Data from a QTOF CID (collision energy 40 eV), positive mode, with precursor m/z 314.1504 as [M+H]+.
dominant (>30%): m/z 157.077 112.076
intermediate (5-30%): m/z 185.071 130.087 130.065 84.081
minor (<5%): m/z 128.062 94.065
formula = C17H19N3O3
fragments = 185.071 C11H9N2O+; 157.077 C10H9N2+; 130.087 C6H12NO2+; 130.065 C9H8N+; 112.076 C6H10NO+; 94.065 C6H8N+; 84.081 C5H10N+
groups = carboxylic acid, amide, benzene ring, piperidine, pyrazole
smiles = O=C(O)C1CCN(C(=O)Cc2ccc(-n3cccn3)cc2)CC1
name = 1-{2-[4-(1H-pyrazol-1-yl)phenyl]acetyl}piperidine-4-carboxylic acid
